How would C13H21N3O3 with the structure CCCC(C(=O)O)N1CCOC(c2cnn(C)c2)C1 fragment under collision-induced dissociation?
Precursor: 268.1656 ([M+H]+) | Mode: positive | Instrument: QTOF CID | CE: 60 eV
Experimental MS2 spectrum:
80.050 [47][C5H6N+] 81.045 [10][C4H5N2+]
82.066 [10][C5H8N+] 83.061 [7][C4H7N2+]
92.038 [7][C5H4N2+] 92.050 [13][C6H6N+]
93.046 [11][C5H5N2+] 93.058 [7][C6H7N+]
94.054 [9][C5H6N2+] 95.061 [66][C5H7N2+]
96.069 [9][C5H8N2+] 105.046 [23][C6H5N2+]
107.062 [100][C6H7N2+] 109.077 [70][C6H9N2+]
119.062 [18][C7H7N2+] 120.056 [36][C6H6N3+]
121.064 [28][C8H9O+] 122.072 [6][C6H8N3+]
134.072 [14][C7H8N3+] 136.087 [45][C7H10N3+]
